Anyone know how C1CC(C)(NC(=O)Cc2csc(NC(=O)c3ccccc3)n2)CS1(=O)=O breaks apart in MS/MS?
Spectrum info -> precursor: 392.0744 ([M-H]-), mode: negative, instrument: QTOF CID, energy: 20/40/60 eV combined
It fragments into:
+++ 30-100%: 145.0410, 217.0445 [C11H9N2OS-], 392.0748 [C17H18N3O4S2-]
++ 5-30%: 137.0071
+ 0-5%: 190.0335 [C10H8NOS-]
